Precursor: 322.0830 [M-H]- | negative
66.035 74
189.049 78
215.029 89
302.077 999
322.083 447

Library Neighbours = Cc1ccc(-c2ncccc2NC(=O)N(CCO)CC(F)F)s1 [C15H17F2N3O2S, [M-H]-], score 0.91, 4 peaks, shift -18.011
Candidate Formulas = C15H15F2N3OS (-0.4 ppm), C7H17ClF3N7S (-1.2 ppm), C10H19ClN5O3P (-3.5 ppm), C9H18Cl2F3N5 (+3.5 ppm), C10H10F5N7 (-4.7 ppm); 31 CHNOPSFCl formulas within 5 ppm
Formula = C15H15F2N3OS
Precursor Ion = C15H14F2N3OS-
Fragments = 302.077 C15H13FN3OS-; 215.029 C11H7N2OS-; 189.049 C10H9N2S-; 66.035 C4H4N-
Rdbe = 9
Groups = urea, benzene ring, pyrrolidine, thiazole
Smiles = Cc1csc(-c2ccc(NC(=O)N3CCC(F)(F)C3)cc2)n1
Name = 3,3-difluoro-N-[4-(4-methyl-1,3-thiazol-2-yl)phenyl]pyrrolidine-1-carboxamide
Instrument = Orbitrap ID-X
Collision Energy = 20% (normalized)
